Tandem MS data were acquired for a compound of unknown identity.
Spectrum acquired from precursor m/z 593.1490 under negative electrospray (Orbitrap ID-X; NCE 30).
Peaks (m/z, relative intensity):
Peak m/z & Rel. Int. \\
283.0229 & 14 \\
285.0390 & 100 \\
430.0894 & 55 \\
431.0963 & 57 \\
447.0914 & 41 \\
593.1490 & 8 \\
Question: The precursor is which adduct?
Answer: [M-H]-
Question: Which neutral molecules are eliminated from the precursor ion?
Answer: C6H10O4 (an anhydro-deoxyhexose) to 447.0914; C6H10O5 (an anhydrohexose) to 431.0963
Question: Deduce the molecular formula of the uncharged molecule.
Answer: C27H30O15
Question: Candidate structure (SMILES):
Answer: CC1OC(Oc2cc(O)c3c(=O)c(OC4OC(CO)C(O)C(O)C4O)c(-c4ccc(O)cc4)oc3c2)C(O)C(O)C1O
Question: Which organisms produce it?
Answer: Vicia faba, Arabidopsis thaliana, Sinocrassula indica, among others
